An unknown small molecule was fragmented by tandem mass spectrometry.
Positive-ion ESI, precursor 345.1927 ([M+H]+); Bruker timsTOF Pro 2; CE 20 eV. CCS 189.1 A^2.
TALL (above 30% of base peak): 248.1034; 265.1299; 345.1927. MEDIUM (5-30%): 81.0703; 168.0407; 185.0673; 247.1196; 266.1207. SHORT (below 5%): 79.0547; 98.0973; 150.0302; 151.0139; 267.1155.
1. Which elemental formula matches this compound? C18H24N4O3
2. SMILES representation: Cn1nc(C(=O)NC2CC=CCC2)c(O)c1C(=O)NC1CC=CCC1
